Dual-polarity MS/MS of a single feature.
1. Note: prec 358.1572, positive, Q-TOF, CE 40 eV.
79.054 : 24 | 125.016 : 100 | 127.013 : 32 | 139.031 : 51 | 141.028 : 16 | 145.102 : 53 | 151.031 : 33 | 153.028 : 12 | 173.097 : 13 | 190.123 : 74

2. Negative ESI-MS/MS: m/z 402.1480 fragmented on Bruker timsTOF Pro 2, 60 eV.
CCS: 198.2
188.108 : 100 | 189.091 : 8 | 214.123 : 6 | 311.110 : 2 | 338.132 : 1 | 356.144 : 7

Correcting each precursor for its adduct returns 357.1499 from 358.1572 as [M+H]+; 357.1498 from 402.1480 as [M+HCOO]-.
Formula: C21H24ClNO2
Fragments: from the [M+H]+ precursor, 190.123 C12H16NO+; 151.031 C9H8Cl+; 145.102 C11H13+; 139.031 C8H8Cl+; 125.016 C7H6Cl+
Smiles: O=C(NC(CCO)c1ccc(Cl)cc1)C1C2C3CC4C5C3CC2C5C41
